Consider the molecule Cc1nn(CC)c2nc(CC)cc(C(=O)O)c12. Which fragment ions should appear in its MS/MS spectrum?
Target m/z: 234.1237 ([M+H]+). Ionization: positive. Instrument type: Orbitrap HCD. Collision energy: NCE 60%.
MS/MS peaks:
strong (>30%): 119.0728 163.0624 191.0684 [C9H9N3O2+] 206.0918 [C10H12N3O2+]
medium (5-30%): 106.0650 120.0442 134.0962 135.0676 147.0787 [C8H9N3+] 150.0910 162.1021 [C9H12N3+] 178.0858
